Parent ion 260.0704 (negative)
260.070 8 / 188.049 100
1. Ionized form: [M-H]-
2. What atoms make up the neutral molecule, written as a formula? C9H15N3O4S
3. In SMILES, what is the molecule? CCN(CCC(=O)O)S(=O)(=O)c1cn(C)cn1
4. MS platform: Orbitrap ID-X
5. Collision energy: NCE 20%
